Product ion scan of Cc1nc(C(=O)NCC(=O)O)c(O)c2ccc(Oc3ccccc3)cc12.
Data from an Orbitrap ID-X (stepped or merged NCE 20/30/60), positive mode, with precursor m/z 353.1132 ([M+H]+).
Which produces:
peak_list = [
    (129.057, 6, "C9H7N+"),
    (194.097, 5, "C14H12N+"),
    (195.081, 50),
    (207.081, 8),
    (222.092, 100, "C15H12NO+"),
    (237.079, 11, "C15H11NO2+"),
    (250.087, 22, "C16H12NO2+"),
    (252.102, 24, "C16H14NO2+"),
    (268.097, 35),
    (278.082, 6, "C17H12NO3+"),
    (296.092, 90),
    (353.113, 19, "C19H17N2O5+")
]
